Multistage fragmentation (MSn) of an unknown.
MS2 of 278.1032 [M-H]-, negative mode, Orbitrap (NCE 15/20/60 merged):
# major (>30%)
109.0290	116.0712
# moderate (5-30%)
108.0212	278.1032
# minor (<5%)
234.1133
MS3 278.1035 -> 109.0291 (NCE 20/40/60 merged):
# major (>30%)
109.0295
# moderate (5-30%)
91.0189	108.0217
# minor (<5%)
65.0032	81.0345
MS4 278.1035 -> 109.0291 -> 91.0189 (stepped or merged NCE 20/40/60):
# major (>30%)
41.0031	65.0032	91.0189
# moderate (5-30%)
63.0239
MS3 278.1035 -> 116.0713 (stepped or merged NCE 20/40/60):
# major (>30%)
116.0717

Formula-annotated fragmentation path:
C14H16NO5- -(C8H11NO3)-> C6H5O2- -(H2O)-> C6H3O-
C14H16NO5- -(C9H6O3)-> C5H10NO2-
Formula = C14H17NO5
Smiles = CCCN(CC(=O)O)C(=O)C1COc2ccccc2O1
